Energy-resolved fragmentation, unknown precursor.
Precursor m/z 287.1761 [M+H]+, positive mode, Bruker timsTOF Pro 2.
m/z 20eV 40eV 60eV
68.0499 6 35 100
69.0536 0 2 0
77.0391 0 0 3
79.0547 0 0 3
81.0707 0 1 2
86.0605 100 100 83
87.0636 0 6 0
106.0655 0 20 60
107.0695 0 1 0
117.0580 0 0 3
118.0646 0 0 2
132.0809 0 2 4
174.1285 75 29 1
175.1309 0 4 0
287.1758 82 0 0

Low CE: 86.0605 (C4H8NO+) most intense. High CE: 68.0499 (C4H6N+) most intense.
{"formula": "C17H22N2O2", "smiles": "C1NC(C(=O)N2CC3(CCCC3)c3ccccc32)CC1O"}
